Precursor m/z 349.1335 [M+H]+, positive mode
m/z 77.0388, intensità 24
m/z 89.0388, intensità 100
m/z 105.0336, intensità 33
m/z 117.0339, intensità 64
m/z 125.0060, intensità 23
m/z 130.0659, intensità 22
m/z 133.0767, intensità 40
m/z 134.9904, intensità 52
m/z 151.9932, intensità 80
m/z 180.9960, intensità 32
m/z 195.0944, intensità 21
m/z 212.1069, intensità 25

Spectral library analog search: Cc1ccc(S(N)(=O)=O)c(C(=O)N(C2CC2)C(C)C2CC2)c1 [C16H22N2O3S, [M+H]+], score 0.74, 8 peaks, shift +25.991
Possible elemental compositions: C15H28Cl2F2S (+1.6 ppm), C16H20N4O3S (+1.8 ppm), C15H25ClN2O3S (-3.5 ppm), C21H20N2OS (-9.8 ppm); 88 CHNOPSFCl formulas within 10 ppm
Composition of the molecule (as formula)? C16H20N4O3S
Annotated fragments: 134.9904 C7H3OS+, 133.0767 C8H9N2+, 117.0339 C8H5O+, 105.0336 C7H5O+, 89.0388 C7H5+
Assigned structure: Cc1ccc(C(=O)N2CCCC2c2cnn(C)c2)cc1S(N)(=O)=O
Instrument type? Bruker timsTOF Pro 2
Which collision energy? 60 eV
CCS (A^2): 173.9
